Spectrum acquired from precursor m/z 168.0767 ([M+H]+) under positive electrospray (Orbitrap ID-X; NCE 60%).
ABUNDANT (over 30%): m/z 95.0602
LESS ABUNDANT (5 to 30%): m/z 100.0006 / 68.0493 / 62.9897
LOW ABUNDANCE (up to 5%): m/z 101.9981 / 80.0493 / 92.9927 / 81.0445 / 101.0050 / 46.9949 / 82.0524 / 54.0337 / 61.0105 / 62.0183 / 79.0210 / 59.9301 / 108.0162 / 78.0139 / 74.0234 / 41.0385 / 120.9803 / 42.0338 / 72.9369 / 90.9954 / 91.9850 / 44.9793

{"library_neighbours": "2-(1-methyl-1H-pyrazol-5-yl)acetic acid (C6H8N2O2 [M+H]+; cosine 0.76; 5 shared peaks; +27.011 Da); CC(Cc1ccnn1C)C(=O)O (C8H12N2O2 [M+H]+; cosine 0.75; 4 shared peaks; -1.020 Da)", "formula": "C7H9N3O2", "precursor_ion": "C7H10N3O2+", "fragments": "95.0602 C5H7N2+; 81.0445 C4H5N2+; 80.0493 C5H6N+; 68.0493 C4H6N+", "class": "Carboxylic acids and derivatives / Amino acids, peptides, and analogues", "np_class": "Alkaloids > Histidine alkaloids", "smiles": "O=C(O)C1Cc2nc[nH]c2CN1", "name": "Spinacine", "reported_from": "Panax ginseng"}
